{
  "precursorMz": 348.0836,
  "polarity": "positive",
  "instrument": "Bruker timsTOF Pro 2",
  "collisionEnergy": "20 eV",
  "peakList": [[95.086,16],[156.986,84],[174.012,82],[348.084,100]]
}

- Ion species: [M+H]+
- Monoisotopic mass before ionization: 347.0758
- Suggest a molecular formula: C15H19ClFNO3S
- Assign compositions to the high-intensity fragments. 174.012 C7H6ClFNO+, 156.986 C7H3ClFO+, 95.086 C7H11+
- What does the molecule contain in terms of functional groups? amide; sulfone; benzene ring; aryl fluoride; aryl chloride
- Resolved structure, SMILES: CS(=O)(=O)CC1CCC(NC(=O)c2ccc(F)cc2Cl)CC1
